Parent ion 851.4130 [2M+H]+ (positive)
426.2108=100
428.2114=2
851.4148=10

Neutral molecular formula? C25H31NO3S
Instrument: Bruker timsTOF Pro 2
Energy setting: 20 eV
Collision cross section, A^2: 289.1
